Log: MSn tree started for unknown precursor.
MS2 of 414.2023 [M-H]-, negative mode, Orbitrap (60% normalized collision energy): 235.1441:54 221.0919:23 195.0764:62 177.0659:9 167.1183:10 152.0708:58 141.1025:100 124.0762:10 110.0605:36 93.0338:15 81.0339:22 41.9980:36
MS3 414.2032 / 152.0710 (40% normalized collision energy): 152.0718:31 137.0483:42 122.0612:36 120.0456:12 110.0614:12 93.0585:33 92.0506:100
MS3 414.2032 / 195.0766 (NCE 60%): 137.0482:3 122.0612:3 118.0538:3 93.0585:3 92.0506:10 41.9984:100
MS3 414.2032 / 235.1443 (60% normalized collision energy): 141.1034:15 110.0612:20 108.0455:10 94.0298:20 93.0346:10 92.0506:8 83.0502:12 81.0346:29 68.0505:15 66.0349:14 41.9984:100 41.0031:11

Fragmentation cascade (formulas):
C22H28N3O5-, minus C14H18N2O3 gives C8H10NO2-
C22H28N3O5-, minus C13H17NO2 gives C9H11N2O3-
C22H28N3O5-, minus C9H9NO3 gives C13H19N2O2-
Candidate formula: C22H29N3O5. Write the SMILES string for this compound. COC(=O)c1c(C)[nH]c(C(=O)N2CCC(CC(=O)NCc3ccc(C)o3)CC2)c1C.
